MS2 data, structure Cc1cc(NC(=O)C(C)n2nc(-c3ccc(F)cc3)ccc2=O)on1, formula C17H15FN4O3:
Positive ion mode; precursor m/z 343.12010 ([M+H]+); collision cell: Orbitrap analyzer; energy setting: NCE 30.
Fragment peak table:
m/z 245.07216  0.675 C13H10FN2O2+ / 217.07718  1.000 C12H10FN2O+ / 99.05511  0.091 C4H7N2O+
